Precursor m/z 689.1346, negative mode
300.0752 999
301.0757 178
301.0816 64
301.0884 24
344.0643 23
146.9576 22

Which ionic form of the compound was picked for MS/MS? [2M-H]-. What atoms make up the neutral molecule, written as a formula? C14H19NO5S2. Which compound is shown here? 4-{[3-cyclobutyl-3-(methoxymethyl)azetidin-1-yl]sulfonyl}thiophene-2-carboxylic acid. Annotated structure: COCC1(C2CCC2)CN(S(=O)(=O)c2csc(C(=O)O)c2)C1. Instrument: Bruker timsTOF Pro 2. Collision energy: 40 eV. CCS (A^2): 245.9.
